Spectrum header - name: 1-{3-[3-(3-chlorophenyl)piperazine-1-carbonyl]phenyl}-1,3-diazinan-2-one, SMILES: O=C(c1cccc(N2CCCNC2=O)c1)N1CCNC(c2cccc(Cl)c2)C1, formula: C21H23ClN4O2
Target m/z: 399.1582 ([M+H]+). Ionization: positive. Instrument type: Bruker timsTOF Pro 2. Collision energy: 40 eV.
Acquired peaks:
147.056|16.8 C8H7N2O+
175.087|29.2 C10H11N2O+
202.097|7.1 C11H12N3O+
203.082|100.0 C11H11N2O2+
246.124|19.5 C13H16N3O2+
